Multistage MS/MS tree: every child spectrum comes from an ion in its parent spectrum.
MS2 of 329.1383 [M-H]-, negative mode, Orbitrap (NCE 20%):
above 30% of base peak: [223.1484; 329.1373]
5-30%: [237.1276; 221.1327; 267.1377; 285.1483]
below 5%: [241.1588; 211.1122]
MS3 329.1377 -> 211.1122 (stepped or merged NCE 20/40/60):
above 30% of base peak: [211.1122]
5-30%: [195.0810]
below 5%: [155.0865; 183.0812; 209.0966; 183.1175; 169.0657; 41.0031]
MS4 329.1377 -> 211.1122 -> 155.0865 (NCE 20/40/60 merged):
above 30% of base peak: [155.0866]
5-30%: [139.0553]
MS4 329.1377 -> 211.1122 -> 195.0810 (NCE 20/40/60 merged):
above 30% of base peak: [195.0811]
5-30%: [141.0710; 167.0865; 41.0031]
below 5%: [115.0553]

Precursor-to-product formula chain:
C19H21O5- -(C4H6O4)-> C15H15O- -(C3H4O)-> C12H11-
C19H21O5- -(C4H6O4)-> C15H15O- -(CH4)-> C14H11O-
formula	C19H22O5
np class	Terpenoids; Diterpenoids
smiles	C1(=O)OC23C=CC(O)C1(C)C2C(C(=O)O)C12CC(=C)C(CCC13)C2
name	Gibberellin A7
reported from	Fusarium fujikuroi, Pseudotsuga menziesii
